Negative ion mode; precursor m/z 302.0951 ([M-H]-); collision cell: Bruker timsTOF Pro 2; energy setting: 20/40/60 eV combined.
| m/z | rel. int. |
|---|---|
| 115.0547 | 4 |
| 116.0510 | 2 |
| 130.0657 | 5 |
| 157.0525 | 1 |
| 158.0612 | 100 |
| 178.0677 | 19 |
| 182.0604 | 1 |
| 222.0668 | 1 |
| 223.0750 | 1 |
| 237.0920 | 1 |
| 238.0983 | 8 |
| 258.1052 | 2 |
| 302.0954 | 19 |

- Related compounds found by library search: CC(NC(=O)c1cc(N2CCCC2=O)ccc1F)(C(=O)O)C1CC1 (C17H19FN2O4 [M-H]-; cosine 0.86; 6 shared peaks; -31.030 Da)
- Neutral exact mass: 303.1019
- Neutral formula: C15H14FN3O3
- Assign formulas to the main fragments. 238.0983 C14H12N3O-; 178.0677 C10H9FNO-; 158.0612 C10H8NO-
- Degree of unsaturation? 10
- Deduced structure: c1cccc(F)c1C1(C(=O)Nc2ccn(CC(=O)O)n2)CC1
